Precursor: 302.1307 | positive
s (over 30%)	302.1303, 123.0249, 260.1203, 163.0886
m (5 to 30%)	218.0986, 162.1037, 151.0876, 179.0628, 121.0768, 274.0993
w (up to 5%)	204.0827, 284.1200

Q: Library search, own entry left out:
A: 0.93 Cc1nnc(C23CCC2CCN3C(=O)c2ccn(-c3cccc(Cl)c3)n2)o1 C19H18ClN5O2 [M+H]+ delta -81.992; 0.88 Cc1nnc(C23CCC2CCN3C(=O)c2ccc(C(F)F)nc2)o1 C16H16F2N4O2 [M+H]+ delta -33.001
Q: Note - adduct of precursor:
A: [M+H]+
Q: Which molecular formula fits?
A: C16H16FN3O2
Q: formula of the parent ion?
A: C16H17FN3O2+
Q: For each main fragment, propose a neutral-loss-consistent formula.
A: 274.0993 C14H13FN3O2+; 260.1203 C14H15FN3O+; 218.0986 C13H13FNO+; 204.0827 C12H11FNO+; 123.0249 C7H4FO+
Q: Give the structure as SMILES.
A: Cc1nnc(C23CCC2CCN3C(=O)c2ccccc2F)o1
Q: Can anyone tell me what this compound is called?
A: rac-(1R,5R)-2-(2-fluorobenzoyl)-1-(5-methyl-1,3,4-oxadiazol-2-yl)-2-azabicyclo[3.2.0]heptane
Q: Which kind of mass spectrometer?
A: Bruker timsTOF Pro 2
Q: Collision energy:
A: 20 eV
Q: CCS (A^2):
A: 165.5
